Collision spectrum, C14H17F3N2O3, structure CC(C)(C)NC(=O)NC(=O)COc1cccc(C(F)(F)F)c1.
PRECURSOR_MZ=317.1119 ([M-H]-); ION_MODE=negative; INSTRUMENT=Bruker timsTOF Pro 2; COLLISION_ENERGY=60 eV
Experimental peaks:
- High [over 30%]: 160.0377, 161.0219 [C7H4F3O-]
- Mid [5 to 30%]: 93.0151, 120.0261, 121.0097 [C7H2FO-], 141.0152 [C7H3F2O-]
- Low [up to 5%]: 73.0080 [C6H-], 73.0103, 113.0211 [C6H3F2-]
Ion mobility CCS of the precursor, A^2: 174.8
